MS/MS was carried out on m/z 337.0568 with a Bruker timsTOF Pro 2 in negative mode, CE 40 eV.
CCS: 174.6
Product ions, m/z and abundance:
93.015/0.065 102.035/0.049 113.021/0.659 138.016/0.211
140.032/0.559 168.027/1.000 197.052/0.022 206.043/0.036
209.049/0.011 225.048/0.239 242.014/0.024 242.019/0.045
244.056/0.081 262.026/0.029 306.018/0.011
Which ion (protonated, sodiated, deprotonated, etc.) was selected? [M-H]-. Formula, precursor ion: C16H12ClF2N2O2-. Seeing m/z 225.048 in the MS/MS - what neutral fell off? C6H5Cl. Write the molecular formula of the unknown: C16H13ClF2N2O2. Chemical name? 2-[(2-chlorophenyl)formamido]-2-(3,4-difluorophenyl)-N-methylacetamide. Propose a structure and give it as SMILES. CNC(=O)C(NC(=O)c1ccccc1Cl)c1ccc(F)c(F)c1.
